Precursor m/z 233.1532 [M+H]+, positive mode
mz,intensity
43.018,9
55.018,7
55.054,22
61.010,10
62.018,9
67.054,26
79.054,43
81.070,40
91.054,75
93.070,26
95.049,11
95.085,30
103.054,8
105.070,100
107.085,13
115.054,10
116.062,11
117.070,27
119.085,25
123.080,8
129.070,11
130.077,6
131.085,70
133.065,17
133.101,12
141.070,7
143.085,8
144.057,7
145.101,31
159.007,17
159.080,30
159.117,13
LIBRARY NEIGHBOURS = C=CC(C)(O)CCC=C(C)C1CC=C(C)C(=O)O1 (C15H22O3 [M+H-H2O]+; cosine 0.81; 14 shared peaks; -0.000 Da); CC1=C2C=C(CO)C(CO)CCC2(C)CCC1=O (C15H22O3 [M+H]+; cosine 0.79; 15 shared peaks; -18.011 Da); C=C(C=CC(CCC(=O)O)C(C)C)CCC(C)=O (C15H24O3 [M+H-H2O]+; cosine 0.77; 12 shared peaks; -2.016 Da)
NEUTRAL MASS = 232.1463
FORMULA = C15H20O2
CLASS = Terpene lactones
NP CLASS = Terpenoids > Sesquiterpenoids > Eudesmane sesquiterpenoids
SMILES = C=C1CCCC2(C)CC3OC(=O)C(C)=C3CC12
NAME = Atractylenolide II
MAIN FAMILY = Asteraceae
INSTRUMENT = Orbitrap ID-X
COLLISION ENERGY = 60% (normalized)
